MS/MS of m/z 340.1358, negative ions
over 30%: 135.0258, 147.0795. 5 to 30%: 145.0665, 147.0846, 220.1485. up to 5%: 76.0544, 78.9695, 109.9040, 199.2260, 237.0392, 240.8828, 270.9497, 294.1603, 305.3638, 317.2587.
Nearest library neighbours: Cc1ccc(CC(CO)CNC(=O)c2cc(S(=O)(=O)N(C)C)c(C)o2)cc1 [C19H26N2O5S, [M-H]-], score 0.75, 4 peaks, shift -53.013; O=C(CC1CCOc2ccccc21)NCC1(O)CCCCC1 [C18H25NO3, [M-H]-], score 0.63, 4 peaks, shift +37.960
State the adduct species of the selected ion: [M-H]-
Formula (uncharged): C20H20FNO3
Interpreted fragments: 147.0795 C10H11O-, 135.0258 C8H4FO-
Please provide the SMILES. c1ccc(F)c2oc(C(=O)NCC(CO)Cc3ccc(C)cc3)cc12
Compound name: 7-fluoro-N-{3-hydroxy-2-[(4-methylphenyl)methyl]propyl}-1-benzofuran-2-carboxamide
MS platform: Bruker timsTOF Pro 2
Collision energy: 40 eV
Collision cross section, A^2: 199.3
